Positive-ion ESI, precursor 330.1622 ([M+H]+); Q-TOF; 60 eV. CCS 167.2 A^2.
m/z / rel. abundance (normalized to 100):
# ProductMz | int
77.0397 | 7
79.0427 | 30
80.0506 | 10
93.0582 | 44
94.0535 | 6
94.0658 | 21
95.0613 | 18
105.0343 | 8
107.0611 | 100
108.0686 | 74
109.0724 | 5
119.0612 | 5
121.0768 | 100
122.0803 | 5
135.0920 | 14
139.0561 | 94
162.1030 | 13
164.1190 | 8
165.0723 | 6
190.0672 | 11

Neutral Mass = 329.1540
Precursor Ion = C18H21FN3O2+
Fragments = 190.0672 C11H9FNO+; 162.1030 C9H12N3+; 139.0561 C8H8FO+; 135.0920 C8H11N2+; 108.0686 C6H8N2+
Formula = C18H20FN3O2
Rdbe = 10
Smiles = COc1ccc(CC(=O)N2CCN(c3ccncc3)CC2)cc1F
